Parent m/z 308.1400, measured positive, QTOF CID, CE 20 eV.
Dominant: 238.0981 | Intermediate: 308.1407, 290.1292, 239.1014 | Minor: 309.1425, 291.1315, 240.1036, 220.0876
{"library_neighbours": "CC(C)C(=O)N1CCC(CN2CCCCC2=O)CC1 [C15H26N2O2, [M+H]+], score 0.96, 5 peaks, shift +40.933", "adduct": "[M+H]+", "neutral_mass": "307.1321", "formula": "C18H17N3O2", "fragments": "290.1292 C18H16N3O+; 238.0981 C14H12N3O+; 220.0876 C14H10N3+", "neutral_losses": "H2O (water) to 290.1292", "smiles": "CC(C)C(=O)Nc1ccccc1-c1nc2ccccc2[nH]c1=O"}
